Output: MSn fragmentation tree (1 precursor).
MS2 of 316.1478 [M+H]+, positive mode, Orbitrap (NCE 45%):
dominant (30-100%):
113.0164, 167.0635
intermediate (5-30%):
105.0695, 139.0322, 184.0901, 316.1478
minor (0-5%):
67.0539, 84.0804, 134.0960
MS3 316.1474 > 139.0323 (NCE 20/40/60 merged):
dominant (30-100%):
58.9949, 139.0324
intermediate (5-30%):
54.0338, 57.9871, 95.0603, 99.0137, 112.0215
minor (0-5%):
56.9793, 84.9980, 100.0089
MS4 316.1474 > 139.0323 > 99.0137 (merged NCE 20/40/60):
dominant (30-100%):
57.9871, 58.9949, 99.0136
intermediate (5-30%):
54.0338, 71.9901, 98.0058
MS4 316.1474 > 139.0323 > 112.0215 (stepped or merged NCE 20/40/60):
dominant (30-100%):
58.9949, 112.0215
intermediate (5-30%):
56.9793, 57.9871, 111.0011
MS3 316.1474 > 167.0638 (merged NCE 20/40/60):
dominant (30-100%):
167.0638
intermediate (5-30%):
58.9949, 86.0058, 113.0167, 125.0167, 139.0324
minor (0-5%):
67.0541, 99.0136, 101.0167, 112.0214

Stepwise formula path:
C17H22N3OS+ -(C11H15NO)-> C6H7N2S+ -(C2H2N)-> C4H5NS+
C17H22N3OS+ -(C11H15NO)-> C6H7N2S+ -(CHN)-> C5H6NS+
C17H22N3OS+ -(C9H11NO)-> C8H11N2S+
FORMULA	C17H21N3OS
SMILES	Cc1cccc(CC(=O)NCC2CCCN2c2nccs2)c1
